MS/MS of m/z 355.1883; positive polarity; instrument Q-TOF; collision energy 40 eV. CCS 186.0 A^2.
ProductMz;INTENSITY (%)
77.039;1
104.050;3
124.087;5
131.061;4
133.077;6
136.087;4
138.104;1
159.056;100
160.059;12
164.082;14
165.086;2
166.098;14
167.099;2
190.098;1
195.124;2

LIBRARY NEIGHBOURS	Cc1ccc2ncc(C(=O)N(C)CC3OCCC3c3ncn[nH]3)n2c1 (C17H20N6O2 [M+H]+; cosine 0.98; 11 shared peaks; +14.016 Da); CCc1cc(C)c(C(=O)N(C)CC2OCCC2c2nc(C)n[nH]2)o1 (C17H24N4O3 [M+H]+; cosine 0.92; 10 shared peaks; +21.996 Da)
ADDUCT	[M+H]+
CANDIDATE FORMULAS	C18H22N6O2 (+1.7 ppm), C23H27FS (-2.1 ppm), C11H27FN8S2 (+7.4 ppm), C19H31O2PS (+7.9 ppm), C16H32Cl2N2O2 (-8.6 ppm); 52 CHNOPSFCl formulas within 10 ppm
FORMULA	C18H22N6O2
FRAGMENTS	166.098 C8H12N3O+; 164.082 C8H10N3O+; 159.056 C9H7N2O+
SMILES	Cc1ccc2ncc(C(=O)N(C)CC3OCCC3c3nc(C)n[nH]3)n2c1
